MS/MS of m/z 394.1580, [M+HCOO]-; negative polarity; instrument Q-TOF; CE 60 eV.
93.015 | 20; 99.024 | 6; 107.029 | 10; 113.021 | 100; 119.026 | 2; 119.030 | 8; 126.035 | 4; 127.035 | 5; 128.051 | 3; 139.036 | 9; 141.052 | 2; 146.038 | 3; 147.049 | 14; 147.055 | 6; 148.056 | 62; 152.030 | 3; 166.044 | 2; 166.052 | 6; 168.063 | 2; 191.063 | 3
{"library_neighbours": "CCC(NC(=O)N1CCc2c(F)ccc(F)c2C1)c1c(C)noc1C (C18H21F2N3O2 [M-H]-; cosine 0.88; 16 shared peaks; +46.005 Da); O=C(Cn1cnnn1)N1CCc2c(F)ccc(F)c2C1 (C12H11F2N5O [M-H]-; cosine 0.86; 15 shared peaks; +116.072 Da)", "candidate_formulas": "C18H21F2N3O2 (-1.1 ppm), C19H25FNO2P (-2.6 ppm), C14H28N3O3PS (+2.6 ppm), C11H26F3N5S2 (+4.7 ppm), C16H23N5O2S (+7.3 ppm); 51 CHNOPSFCl formulas within 10 ppm", "formula": "C18H21F2N3O2", "rdbe": "9", "smiles": "Cc1noc(C)c1CC(C)NC(=O)N1CCc2c(F)ccc(F)c2C1"}
